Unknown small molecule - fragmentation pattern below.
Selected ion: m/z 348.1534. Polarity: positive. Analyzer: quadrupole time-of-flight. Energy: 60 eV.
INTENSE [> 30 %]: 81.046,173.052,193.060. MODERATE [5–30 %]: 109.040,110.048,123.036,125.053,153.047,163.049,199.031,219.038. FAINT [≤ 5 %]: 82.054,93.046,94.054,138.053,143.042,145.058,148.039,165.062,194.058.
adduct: [M+H]+
neutral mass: 347.1457
formula: C15H20F3N3O3
rdbe: 6
smiles: FC(F)(F)Cn1cccc(NC(=O)NC(C)C2CCOCC2)c1=O
